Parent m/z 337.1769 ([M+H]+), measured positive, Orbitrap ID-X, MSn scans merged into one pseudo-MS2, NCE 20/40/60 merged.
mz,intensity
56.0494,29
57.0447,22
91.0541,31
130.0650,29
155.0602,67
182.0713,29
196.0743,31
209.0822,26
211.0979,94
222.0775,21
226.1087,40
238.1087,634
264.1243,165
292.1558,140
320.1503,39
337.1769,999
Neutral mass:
336.1699
Candidate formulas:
C14H25FN2O6 (-0.1 ppm), C18H20N6O (-0.7 ppm), C20H23F3O (-1.4 ppm), C16H30FO2PS (+2.4 ppm), C17H24N2O5 (+3.3 ppm); 20 CHNOPSFCl formulas within 5 ppm
What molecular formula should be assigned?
C18H20N6O
Top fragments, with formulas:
292.1558 C17H18N5+; 264.1243 C15H14N5+; 238.1087 C13H12N5+
Tentative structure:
Cc1ccccc1-n1ncc2c(N3CCC(C(N)=O)CC3)ncnc21
